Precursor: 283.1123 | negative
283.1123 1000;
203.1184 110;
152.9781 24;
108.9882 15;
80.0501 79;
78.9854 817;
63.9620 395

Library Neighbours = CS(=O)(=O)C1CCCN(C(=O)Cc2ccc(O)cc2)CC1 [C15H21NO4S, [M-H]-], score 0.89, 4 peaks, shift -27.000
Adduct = [M-H]-
Formula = C13H20N2O3S
Fragments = 203.1184 C12H15N2O-, 80.0501 C5H6N-, 78.9854 CH3O2S-, 63.9620 O2S-
Groups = amide, sulfone
Smiles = Cc1[nH]ccc1C(=O)N1CCCC(S(C)(=O)=O)CC1
Instrument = Orbitrap ID-X
Collision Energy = stepped or merged NCE 20/45/60
